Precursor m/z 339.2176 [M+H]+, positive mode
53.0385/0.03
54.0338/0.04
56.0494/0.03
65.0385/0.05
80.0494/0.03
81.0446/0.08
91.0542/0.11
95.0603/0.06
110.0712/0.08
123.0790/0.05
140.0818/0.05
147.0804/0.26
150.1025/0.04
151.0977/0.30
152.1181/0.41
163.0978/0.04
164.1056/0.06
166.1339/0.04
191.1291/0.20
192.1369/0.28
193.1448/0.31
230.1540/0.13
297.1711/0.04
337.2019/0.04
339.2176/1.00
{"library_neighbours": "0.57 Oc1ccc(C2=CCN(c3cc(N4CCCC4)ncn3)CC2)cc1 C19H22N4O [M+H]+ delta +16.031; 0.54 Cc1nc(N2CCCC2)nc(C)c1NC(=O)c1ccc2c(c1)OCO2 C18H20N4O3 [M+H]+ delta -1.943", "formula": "C20H26N4O", "precursor_ion": "C20H27N4O+", "fragments": "193.1448 C10H17N4+, 192.1369 C10H16N4+, 191.1291 C10H15N4+, 164.1056 C8H12N4+, 152.1181 C8H14N3+, 151.0977 C7H11N4+, 147.0804 C10H11O+, 91.0542 C7H7+", "rdbe": "10", "smiles": "Cc1nc(N2CCCC2)nc(C)c1NC(=O)CCCc1ccccc1", "instrument": "Orbitrap ID-X, MSn scans merged into one pseudo-MS2", "collision_energy": "merged NCE 20/30/40/60"}
